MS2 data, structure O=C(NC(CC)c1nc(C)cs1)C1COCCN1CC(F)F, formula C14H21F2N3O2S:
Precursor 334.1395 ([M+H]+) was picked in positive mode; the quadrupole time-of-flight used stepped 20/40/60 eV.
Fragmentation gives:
92.031(2)
94.047(6)
120.062(8)
122.078(10)
140.053(9)
150.073(100)
334.140(14)
